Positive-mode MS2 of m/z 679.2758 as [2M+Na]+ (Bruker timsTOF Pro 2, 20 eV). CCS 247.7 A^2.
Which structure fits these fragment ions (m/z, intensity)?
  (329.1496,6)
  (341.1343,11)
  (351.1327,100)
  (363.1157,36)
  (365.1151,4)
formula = C18H20N2O4
precursor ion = C36H40N4NaO8+
